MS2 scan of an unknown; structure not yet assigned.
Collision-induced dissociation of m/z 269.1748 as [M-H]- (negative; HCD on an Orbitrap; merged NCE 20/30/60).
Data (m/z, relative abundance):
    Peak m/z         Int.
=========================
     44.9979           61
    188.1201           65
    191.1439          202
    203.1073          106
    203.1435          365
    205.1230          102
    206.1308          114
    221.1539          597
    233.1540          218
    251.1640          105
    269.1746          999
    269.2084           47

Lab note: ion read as [M-H]-, so M = 269.1748 + 1.0073 = 270.1821 Da.
Within 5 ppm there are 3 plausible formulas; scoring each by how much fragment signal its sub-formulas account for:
C16H27FS +1.2 ppm, 0%
C8H23FN6O3 +1.9 ppm, 30%
C15H26O4 -3.8 ppm, 56%
Going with C15H26O4 here - most fragments fit it, -3.8 ppm off, RDBE 3.
Taking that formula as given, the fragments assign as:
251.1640 C15H23O3-, loss of water (H2O)
233.1540 C15H21O2-, loss of two waters (H4O2)
221.1539 C14H21O2-, loss of CH4O2
206.1308 C13H18O2-, loss of C2H7O2
205.1230 C13H17O2-, loss of C2H8O2
203.1435 C14H19O-, loss of CH6O3
203.1073 C13H15O2-, loss of C2H10O2
191.1439 C13H19O-, loss of C2H6O3
188.1201 C13H16O-, loss of C2H9O3
Identity: 12-Hydroxy-6-epi-albrassitriol, C15H26O4, structure CC1(C)CCCC2(C)C1C(O)C=C(CO)C2(O)CO.
Assign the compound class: Alcohols and polyols
